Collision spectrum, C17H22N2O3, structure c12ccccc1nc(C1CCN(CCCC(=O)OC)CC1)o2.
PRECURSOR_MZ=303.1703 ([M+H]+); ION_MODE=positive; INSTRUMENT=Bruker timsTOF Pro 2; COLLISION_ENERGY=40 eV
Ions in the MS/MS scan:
(82.066 34) | (93.058 52) | (94.066 45) | (95.073 38) | (98.061 56) | (101.060 999) | (108.082 494) | (120.046 40) | (152.108 93) | (160.076 129) | (172.076 33) | (182.118 123) | (186.092 206) | (194.119 41) | (195.126 210) | (202.111 91) | (203.118 53) | (271.145 91) | (301.155 50) | (303.171 114)
